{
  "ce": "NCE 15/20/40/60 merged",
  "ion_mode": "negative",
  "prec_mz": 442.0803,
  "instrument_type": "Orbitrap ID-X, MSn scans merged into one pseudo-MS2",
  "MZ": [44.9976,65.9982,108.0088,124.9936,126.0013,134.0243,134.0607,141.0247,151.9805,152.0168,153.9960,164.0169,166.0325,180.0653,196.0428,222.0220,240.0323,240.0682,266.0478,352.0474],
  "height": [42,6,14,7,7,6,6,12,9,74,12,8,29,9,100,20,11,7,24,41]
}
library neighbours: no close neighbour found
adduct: [M+HCOO]-
formula: C17H19NO8S
groups: ester, lactam, alcohol, thioether
smiles: C1COC(C2=C(C(=O)OCc3oc(=O)oc3C)N3C(=O)C(C(C)O)C3S2)C1
